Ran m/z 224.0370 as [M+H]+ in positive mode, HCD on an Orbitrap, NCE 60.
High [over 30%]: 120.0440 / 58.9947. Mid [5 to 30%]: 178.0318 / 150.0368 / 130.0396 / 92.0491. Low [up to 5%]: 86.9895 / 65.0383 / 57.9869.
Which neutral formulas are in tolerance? C8H11F2NS2 (-1.7 ppm), C7H7F2NO5 (+2.2 ppm), C10H9NO3S (-2.6 ppm); 6 CHNOPSFCl formulas within 5 ppm. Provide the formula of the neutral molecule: C10H9NO3S. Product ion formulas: 178.0318 C9H8NOS+; 150.0368 C8H8NS+; 120.0440 C7H6NO+; 92.0491 C6H6N+; 65.0383 C5H5+; 58.9947 C2H3S+; 57.9869 C2H2S+. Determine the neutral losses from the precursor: CH2O2 (formic acid (or H2O + CO)) to 178.0318. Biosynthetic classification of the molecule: Alkaloids; Serine alkaloids; Thiazole alkaloids. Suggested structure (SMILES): O=C(O)C1CSC(c2ccccc2O)=N1. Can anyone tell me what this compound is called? Dihydroaeruginoic acid. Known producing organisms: Zymoseptoria tritici, Septoria tritici.
